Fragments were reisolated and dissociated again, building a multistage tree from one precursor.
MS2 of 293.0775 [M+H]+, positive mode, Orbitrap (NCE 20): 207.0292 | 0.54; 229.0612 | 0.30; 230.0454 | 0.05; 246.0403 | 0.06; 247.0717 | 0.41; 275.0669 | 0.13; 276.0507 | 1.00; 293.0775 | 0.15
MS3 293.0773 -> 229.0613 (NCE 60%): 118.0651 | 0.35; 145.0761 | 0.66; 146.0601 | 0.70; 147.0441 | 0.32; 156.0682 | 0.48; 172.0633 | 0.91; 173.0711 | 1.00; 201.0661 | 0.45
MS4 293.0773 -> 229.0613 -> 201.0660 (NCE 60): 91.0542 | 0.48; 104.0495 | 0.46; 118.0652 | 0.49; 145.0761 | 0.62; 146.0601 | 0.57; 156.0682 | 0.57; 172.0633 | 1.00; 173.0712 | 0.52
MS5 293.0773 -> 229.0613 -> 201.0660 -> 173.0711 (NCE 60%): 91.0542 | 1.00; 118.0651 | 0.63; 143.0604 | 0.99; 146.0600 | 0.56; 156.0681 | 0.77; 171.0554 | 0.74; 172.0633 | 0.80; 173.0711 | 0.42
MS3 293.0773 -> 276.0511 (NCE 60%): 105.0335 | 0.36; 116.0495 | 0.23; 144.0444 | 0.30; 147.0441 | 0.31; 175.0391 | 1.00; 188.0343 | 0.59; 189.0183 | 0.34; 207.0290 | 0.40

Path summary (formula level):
C13H13N2O6+ -(CH4O3)-> C12H9N2O3+ -(CO)-> C11H9N2O2+ -(CO)-> C10H9N2O+
C13H13N2O6+ -(H3N)-> C13H10NO6+
FORMULA	C13H12N2O6
NAME	HADA
SMILES	C(=O)(O)C(N)CNC(=O)c1cc2ccc(O)cc2oc1=O
